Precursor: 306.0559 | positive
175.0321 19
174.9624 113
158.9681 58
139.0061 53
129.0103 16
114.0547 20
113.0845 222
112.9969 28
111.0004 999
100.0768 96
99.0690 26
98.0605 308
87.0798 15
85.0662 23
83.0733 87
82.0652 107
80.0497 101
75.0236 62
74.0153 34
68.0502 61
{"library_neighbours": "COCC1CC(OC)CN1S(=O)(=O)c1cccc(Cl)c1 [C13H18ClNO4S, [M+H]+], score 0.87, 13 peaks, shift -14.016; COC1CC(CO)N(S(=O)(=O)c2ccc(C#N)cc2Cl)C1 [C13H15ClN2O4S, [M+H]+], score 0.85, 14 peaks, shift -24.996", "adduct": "[M+H]+", "formula": "C12H16ClNO4S", "precursor_ion": "C12H17ClNO4S+", "smiles": "COC1CC(CO)N(S(=O)(=O)c2cccc(Cl)c2)C1", "instrument": "Bruker timsTOF Pro 2", "collision_energy": "40 eV", "ccs": "160.3"}
